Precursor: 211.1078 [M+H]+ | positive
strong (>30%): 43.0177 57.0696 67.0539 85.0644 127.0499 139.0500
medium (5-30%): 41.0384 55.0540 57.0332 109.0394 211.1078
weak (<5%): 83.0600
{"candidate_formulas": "C10H14N2O3 (+0.4 ppm), C8H16F2N2S (+1.4 ppm), C5H15ClN6O (+4.5 ppm)", "formula": "C10H14N2O3", "fragments": "139.0500 C6H7N2O2+, 127.0499 C5H7N2O2+, 109.0394 C5H5N2O+, 85.0644 C5H9O+, 67.0539 C5H7+, 57.0696 C4H9+, 55.0540 C4H7+, 43.0177 C2H3O+", "smiles": "Cc1c(C(=O)O)cnn1C1CCOCC1", "instrument": "Orbitrap ID-X", "collision_energy": "NCE 30%"}
